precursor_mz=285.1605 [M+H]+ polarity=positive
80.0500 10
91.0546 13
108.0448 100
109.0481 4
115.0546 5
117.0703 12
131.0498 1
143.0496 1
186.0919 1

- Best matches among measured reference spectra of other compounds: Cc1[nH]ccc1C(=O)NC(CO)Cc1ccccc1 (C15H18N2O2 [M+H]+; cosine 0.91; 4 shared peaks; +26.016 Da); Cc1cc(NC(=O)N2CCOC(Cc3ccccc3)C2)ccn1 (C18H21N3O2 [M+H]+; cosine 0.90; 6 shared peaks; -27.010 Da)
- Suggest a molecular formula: C17H20N2O2
- Label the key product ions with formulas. 117.0703 C9H9+, 115.0546 C9H7+, 108.0448 C6H6NO+, 91.0546 C7H7+, 80.0500 C5H6N+
- RDBE: 9
- Structural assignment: N1(C(=O)c2cccn2C)CCOCC1Cc1ccccc1
- Instrument: Bruker timsTOF Pro 2
- CE: 40 eV
- CCS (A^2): 160.8
